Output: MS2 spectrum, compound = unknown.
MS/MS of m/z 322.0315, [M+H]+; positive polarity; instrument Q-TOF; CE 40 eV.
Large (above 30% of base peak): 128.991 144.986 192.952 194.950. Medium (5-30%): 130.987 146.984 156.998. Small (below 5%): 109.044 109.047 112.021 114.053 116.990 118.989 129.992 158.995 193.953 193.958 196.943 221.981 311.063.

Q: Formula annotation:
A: C12H13ClFNO4S
Q: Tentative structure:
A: O=C(O)CN(CC1CC1)S(=O)(=O)c1ccc(F)cc1Cl
Q: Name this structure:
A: 2-[N-(cyclopropylmethyl)-2-chloro-4-fluorobenzenesulfonamido]acetic acid
